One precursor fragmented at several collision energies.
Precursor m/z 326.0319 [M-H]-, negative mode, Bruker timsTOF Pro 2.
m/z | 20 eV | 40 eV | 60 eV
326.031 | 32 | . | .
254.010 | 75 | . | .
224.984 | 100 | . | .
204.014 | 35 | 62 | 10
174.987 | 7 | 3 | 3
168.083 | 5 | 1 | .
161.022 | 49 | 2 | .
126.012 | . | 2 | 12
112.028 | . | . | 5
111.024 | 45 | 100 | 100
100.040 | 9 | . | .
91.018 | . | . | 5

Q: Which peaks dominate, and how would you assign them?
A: 254.010 C8H7F3NO3S-, 224.984 C7H4F3O3S-, 204.014 C7H7FNO3S-, 161.022 C7H4F3O-
Q: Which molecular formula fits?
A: C11H12F3NO5S
Q: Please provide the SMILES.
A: c1cc(F)cc(S(=O)(=O)N(C)C(C)C(=O)O)c1OC(F)F
